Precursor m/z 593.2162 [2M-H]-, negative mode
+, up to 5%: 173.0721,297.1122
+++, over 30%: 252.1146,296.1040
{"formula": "C16H15N3O3", "fragments": "296.1040 C16H14N3O3-; 252.1146 C15H14N3O-; 173.0721 C10H9N2O-", "groups": "carboxylic acid; amide; pyridine", "smiles": "O=C(O)c1cccc(C(=O)Nc2nccc(C)c2C2CC2)n1", "instrument": "Bruker timsTOF Pro 2", "collision_energy": "20/40/60 eV combined", "ccs": "243.9"}
